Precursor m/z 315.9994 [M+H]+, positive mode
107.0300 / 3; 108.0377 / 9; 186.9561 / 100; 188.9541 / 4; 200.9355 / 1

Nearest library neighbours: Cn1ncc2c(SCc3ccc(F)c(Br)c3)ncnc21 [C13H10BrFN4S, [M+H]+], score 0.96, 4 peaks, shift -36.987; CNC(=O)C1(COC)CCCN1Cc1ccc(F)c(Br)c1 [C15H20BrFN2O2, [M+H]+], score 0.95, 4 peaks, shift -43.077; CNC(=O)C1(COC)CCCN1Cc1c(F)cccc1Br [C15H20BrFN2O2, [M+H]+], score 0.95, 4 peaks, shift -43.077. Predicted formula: C12H11BrFNO3. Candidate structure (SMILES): O=C(O)C1(C(=O)NCc2ccc(F)cc2Br)CC1. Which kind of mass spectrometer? Bruker timsTOF Pro 2. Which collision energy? 40 eV.
